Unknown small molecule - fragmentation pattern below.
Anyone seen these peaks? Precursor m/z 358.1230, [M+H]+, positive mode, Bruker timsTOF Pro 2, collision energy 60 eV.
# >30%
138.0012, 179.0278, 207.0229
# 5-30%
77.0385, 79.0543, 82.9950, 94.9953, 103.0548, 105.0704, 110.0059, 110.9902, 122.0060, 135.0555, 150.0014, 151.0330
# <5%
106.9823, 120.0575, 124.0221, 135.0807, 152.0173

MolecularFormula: C18H19N3O3S
Molecular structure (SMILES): COc1ccccc1CCNC(=O)c1sc2ncn(C)c(=O)c2c1C
